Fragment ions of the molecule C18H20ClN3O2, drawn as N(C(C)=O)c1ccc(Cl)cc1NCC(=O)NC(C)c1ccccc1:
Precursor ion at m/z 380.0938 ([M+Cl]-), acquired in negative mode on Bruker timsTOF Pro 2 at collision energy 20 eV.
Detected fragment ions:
intense | 344.1178 [C18H19ClN3O2-]
moderate | 302.1074 [C16H17ClN3O-], 326.1069 [C18H17ClN3O-]
faint | 380.0973
Ion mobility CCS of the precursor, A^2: 265.6
